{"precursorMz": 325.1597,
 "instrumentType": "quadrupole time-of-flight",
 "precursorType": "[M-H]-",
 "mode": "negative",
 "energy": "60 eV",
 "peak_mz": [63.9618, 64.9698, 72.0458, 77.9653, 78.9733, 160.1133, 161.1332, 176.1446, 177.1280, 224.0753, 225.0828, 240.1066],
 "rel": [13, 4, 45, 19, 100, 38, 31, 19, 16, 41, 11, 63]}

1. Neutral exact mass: 326.1664
2. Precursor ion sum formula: C16H25N2O3S-
3. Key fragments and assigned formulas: 240.1066 C12H18NO2S-; 225.0828 C11H15NO2S-; 224.0753 C11H14NO2S-; 161.1332 C12H17-; 78.9733 HNO2S-; 77.9653 NO2S-; 72.0458 C3H6NO-; 63.9618 O2S-
4. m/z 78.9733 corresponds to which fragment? HNO2S-
5. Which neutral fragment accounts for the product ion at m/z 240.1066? C4H7NO
6. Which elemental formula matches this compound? C16H26N2O3S
7. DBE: 5
8. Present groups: amide; sulfonamide; benzene ring
9. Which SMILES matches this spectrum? CNC(=O)CCNS(=O)(=O)c1c(C)cc(C(C)(C)C)cc1C
10. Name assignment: 3-(4-tert-butyl-2,6-dimethylbenzenesulfonamido)-N-methylpropanamide
